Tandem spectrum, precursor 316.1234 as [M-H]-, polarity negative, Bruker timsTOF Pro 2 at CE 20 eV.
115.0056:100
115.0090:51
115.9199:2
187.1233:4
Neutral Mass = 317.1310
Formula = C15H19N5OS
Fragments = 115.0090 C2H3N4S-
Rdbe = 9
Smiles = Cc1cc(C)c(N2CCC(Sc3nnc(N)[nH]3)C2=O)c(C)c1
